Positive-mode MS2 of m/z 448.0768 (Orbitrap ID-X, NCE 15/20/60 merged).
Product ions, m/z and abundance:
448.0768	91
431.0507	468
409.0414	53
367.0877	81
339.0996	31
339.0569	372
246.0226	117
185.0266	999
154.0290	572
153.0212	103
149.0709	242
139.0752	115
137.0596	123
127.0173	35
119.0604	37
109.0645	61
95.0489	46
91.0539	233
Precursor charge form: [M+NH4]+. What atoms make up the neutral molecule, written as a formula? C17H19ClN2O5S2. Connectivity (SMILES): COc1ccc(S(=O)(=O)Nc2ccc(Cl)c(N3CCCS3(=O)=O)c2)cc1C.
